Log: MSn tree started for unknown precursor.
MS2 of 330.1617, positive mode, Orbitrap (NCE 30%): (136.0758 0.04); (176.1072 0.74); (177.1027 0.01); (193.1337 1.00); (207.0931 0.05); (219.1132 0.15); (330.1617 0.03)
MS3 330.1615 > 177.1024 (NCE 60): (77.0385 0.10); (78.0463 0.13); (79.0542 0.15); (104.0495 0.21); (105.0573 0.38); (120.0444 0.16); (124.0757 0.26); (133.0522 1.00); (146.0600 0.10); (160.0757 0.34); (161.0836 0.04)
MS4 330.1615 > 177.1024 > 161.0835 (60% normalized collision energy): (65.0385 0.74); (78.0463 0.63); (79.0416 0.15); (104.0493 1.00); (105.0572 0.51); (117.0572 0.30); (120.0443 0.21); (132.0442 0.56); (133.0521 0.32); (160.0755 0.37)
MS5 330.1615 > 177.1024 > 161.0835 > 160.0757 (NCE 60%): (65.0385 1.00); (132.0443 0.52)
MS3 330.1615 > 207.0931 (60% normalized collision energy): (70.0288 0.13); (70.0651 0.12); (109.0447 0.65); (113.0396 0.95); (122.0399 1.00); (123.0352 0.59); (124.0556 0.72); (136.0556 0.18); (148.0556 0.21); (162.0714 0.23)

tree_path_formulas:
C18H21FN3O2+ -(C8H8FNO)-> C10H13N2O+ -(H2N)-> C10H11NO+ -(H)-> C10H10NO+
C18H21FN3O2+ -(C7H9NO)-> C11H12FN2O+
adduct: [M+H]+
formula: C18H20FN3O2
smiles: COc1ccccc1N1CCC(NC(=O)Nc2cccc(F)c2)C1
